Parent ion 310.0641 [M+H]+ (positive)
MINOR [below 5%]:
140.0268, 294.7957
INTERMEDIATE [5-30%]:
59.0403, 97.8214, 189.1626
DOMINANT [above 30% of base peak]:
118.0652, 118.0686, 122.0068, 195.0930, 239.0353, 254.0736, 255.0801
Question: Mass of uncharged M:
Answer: 309.0572
Question: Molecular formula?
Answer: C16H11N3O2S
Question: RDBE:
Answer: 13
Question: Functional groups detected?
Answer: benzene ring; furan; thiazole
Question: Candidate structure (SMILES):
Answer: Cc1ccc(-c2nc3sc(=Cc4ccco4)c(=O)n3n2)cc1
Question: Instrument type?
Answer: Bruker timsTOF Pro 2
Question: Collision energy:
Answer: 40 eV
Question: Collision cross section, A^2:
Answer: 168.1
